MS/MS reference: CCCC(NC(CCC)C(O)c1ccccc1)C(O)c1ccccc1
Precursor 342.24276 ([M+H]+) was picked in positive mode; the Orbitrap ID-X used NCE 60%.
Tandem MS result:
tall, 30-100%	162.12720 117.06945 91.05374
medium, 5-30%	145.10088 120.08022 106.06460 105.06940 103.05374
